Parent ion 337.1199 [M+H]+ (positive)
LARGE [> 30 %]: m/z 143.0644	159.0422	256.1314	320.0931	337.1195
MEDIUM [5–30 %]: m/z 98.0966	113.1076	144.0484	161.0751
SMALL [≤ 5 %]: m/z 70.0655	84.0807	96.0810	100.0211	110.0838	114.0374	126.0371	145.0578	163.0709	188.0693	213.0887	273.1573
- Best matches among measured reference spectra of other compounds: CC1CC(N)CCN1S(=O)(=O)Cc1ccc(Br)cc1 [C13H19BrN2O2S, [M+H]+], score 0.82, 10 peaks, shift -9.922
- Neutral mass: 336.1119
- Candidate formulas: C11H20F4N2O3S (-1.3 ppm), C14H19F3N2O2S (+2.1 ppm), C13H25N2O2PS2 (+9.3 ppm); 79 CHNOPSFCl formulas within 10 ppm
- Predicted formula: C14H19F3N2O2S
- Identify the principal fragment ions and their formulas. 320.0931 C14H17F3NO2S+; 161.0751 C6H13N2OS+; 159.0422 C8H6F3+
- Translate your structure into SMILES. CC1CC(N)CCN1S(=O)(=O)Cc1cccc(C(F)(F)F)c1
- Instrument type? Bruker timsTOF Pro 2
- Which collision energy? 20 eV
- CCS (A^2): 173.1
